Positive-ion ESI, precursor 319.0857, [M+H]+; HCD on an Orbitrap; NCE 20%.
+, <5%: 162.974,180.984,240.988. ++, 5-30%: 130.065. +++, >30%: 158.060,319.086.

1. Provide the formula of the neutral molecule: C14H14N4O3S
2. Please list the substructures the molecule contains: sulfonamide, pyridine, furan, pyrazole
3. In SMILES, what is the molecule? Cn1cc(S(=O)(=O)NCc2cccnc2-c2ccco2)cn1
